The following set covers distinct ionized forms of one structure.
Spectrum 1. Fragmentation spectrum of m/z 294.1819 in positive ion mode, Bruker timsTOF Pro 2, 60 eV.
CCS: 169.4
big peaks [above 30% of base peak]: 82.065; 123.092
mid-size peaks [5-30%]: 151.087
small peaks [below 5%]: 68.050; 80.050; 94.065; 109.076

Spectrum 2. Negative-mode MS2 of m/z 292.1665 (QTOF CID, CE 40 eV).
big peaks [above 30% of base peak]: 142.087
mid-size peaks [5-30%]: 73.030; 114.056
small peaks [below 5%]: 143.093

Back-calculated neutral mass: 293.1746 from 294.1819 as [M+H]+; 293.1738 from 292.1665 as [M-H]-.
1. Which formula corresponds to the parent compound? C15H23N3O3
2. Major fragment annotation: from the [M+H]+ precursor, 151.087 C8H11N2O+, 123.092 C7H11N2+, 109.076 C6H9N2+, 82.065 C5H8N+, 68.050 C4H6N+
3. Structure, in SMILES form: Cc1nn(C)c(C)c1CC(=O)N(CC(C)C(=O)O)C1CC1
